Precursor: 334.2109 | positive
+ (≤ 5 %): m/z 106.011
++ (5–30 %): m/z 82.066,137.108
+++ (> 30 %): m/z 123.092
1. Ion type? [M+H]+
2. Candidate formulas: C12H28N7O2P (-1.8 ppm), C16H26F3N3O (+2.5 ppm), C18H27N3O3 (-4.9 ppm), C15H28FN3O4 (-8.3 ppm); 17 CHNOPSFCl formulas within 10 ppm
3. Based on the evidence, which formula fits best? C16H26F3N3O
4. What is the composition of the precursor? C16H27F3N3O+
5. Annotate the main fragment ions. 82.066 C5H8N+
6. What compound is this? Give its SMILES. Cc1nn(C)c(C)c1CCC(=O)N(CC(C)(C)C)CC(F)(F)F
7. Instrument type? Bruker timsTOF Pro 2
8. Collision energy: 60 eV
9. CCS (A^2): 176.1
